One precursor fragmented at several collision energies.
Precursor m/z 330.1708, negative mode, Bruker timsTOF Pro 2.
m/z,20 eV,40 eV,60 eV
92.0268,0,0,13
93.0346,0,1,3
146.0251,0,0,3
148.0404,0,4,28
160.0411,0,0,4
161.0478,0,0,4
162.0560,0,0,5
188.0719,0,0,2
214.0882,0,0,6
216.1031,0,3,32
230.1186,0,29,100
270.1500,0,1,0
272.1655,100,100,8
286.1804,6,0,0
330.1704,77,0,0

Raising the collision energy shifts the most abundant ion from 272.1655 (C17H22NO2-) to 230.1186 (C14H16NO2-).
Question: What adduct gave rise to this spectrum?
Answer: [M-H]-
Question: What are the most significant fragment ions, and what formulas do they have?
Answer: 272.1655 C17H22NO2-, 230.1186 C14H16NO2-, 216.1031 C13H14NO2-, 148.0404 C8H6NO2-, 92.0268 C6H4O-
Question: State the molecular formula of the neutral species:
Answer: C19H25NO4
Question: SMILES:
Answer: C1CN(C(=O)c2cccc(OCC(=O)O)c2)C(CC=C)C(C)(C)C1
